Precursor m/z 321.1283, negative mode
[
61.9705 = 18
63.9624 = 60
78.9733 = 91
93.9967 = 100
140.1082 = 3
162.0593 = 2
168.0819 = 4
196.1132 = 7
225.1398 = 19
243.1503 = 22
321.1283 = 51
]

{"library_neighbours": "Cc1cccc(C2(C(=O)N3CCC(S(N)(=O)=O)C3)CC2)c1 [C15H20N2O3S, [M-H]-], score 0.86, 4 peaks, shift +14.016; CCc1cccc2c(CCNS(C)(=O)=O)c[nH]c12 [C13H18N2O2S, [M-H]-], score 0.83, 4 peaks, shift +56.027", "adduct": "[M-H]-", "neutral_mass": "322.1351", "formula": "C16H22N2O3S", "smiles": "CS(=O)(=O)N1CCC(C(=O)NC2(c3ccccc3)CC2)CC1", "instrument": "Orbitrap ID-X, MSn scans merged into one pseudo-MS2", "collision_energy": "stepped or merged NCE 20/30/40/60"}
